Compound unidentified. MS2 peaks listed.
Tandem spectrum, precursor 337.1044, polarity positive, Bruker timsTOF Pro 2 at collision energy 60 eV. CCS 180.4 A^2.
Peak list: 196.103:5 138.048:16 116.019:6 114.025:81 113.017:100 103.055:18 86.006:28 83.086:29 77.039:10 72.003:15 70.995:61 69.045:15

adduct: [M+H]+
neutral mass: 336.0966
precursor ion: C16H21N2O2S2+
fragments: 114.025 C4H6N2S+, 113.017 C4H5N2S+, 86.006 C3H4NS+, 83.086 C6H11+, 77.039 C6H5+
diagnostic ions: 77.039 = phenyl
formula: C16H20N2O2S2
rdbe: 8
groups: sulfone; benzene ring; thiazole
smiles: O=S(=O)(Cc1csc(NC2CCCCC2)n1)c1ccccc1
